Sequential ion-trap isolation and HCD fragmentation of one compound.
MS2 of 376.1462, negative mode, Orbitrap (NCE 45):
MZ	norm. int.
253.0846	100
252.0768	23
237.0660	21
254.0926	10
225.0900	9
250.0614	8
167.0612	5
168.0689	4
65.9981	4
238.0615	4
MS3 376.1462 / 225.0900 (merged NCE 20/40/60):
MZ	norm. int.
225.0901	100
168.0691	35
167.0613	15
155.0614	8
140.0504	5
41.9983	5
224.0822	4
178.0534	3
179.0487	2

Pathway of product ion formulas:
C22H19FN3O2-, minus C9H8FO gives C13H11N3O-
adduct: [M-H]-
formula: C22H20FN3O2
class: Organic acids and derivatives > Carboxylic acids and derivatives > Amino acids, peptides, and analogues
smiles: Cc1[nH]c2ccccc2c1C1=C(NCCc2ccc(F)cc2)C(=O)N(C)C1=O
name: IM-12
